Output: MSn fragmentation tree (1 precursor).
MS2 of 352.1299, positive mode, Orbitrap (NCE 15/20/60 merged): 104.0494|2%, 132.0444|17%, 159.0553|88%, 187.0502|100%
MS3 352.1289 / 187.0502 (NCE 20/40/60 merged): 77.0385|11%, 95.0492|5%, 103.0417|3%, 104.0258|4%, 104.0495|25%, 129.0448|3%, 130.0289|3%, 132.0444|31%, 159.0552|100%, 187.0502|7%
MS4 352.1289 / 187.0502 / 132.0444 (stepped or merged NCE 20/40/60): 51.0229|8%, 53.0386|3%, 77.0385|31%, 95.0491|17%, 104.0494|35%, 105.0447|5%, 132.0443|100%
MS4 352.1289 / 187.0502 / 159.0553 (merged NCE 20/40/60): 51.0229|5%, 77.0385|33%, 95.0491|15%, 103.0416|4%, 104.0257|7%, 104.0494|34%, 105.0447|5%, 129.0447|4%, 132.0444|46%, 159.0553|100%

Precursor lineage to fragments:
C19H18N3O4+, minus C9H11NO2 gives C10H7N2O2+, minus C2HNO gives C8H6NO+
C19H18N3O4+, minus C9H11NO2 gives C10H7N2O2+, minus CO gives C9H7N2O+
ADDUCT: [M+H]+
FORMULA: C19H17N3O4
SMILES: O=C(Cn1ncc2ccccc2c1=O)NC(Cc1ccccc1)C(=O)O
